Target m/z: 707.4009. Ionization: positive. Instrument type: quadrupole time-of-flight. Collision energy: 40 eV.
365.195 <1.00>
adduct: [2M+Na]+
formula: C19H26N4O2
fragments: 365.195 C19H26N4NaO2+
